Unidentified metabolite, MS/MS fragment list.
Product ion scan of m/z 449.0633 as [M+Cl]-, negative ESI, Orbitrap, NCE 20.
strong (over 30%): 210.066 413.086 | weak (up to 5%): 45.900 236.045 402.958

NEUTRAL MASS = 414.0940
NEUTRAL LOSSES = ClH (hydrogen chloride) to 413.086
FORMULA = C20H13F3N4O3
GROUPS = amide; benzene ring; pyridine; trifluoromethyl
SMILES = O=C(Cc1nnc(-c2ccc3ncccc3c2)o1)Nc1ccc(OC(F)(F)F)cc1
